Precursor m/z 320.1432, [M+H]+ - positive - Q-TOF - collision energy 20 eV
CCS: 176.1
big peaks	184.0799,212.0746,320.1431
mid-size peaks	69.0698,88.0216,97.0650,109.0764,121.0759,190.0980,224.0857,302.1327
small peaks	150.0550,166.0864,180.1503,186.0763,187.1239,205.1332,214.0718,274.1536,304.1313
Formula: C16H21N3O2S
Rdbe: 8
Smiles: Cc1cccc(NC(=O)C2CSCN2C(=O)C2CCCC2)n1
